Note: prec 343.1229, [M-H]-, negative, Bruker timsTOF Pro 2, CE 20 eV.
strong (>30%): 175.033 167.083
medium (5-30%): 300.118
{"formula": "C17H20N4O2S", "neutral_losses": "CHNO (isocyanic acid) to 300.118", "groups": "amide; urea; benzene ring; thiazole", "smiles": "NC(=O)C1CCCCC1NC(=O)Nc1nc(-c2ccccc2)cs1"}
